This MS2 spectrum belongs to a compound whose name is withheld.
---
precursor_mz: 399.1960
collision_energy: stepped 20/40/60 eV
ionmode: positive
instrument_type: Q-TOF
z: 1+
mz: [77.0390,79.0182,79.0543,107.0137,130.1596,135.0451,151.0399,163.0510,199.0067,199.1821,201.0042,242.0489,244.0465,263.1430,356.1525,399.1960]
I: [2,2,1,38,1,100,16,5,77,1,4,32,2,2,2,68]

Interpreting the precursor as [M+H]+ gives M = 399.1960 - 1.0073, i.e. 398.1887 Da.
Only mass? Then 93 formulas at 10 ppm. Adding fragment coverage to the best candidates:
C20H26N6OS -0.4 ppm, 98%
C17H24F2N6O3 +2.3 ppm, 98%
C19H30N2O5S +3.0 ppm, 97%
C22H27ClN4O +3.5 ppm, 98%
Coverage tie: C19H30N2O5S and C20H26N6OS. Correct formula C19H30N2O5S, mass error +3.0 ppm, RDBE 6.
Which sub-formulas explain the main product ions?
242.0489 C10H12NO4S+, loss of C9H19NO
199.0067 C8H7O4S+, loss of C11H24N2O
135.0451 C8H7O2+, loss of C11H24N2O3S
107.0137 C6H3O2+, loss of C13H28N2O3S
Fragmentation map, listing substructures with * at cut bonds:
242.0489 *CN(C)S(=O)(=O)c1ccc2c(c1)OCCO2
199.0067 *S(=O)(=O)c1ccc2c(c1)OCCO2
135.0451 *c1ccc2c(c1)OCCO2
Solution: 2-(N-methyl-2,3-dihydro-1,4-benzodioxine-6-sulfonamido)-N,N-bis(2-methylpropyl)acetamide (C19H30N2O5S), SMILES CC(C)CN(CC(C)C)C(=O)CN(C)S(=O)(=O)c1ccc2c(c1)OCCO2.
